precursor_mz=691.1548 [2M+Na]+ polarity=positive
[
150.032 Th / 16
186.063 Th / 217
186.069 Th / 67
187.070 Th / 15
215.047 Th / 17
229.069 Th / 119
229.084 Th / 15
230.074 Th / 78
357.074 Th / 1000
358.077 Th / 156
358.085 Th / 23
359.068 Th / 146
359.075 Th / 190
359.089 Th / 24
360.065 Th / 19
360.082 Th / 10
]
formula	C15H15ClN4O3
smiles	CC(CNC(=O)c1nccnc1C(N)=O)Oc1ccc(Cl)cc1
instrument	Bruker timsTOF Pro 2
collision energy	60 eV
ccs	245.6
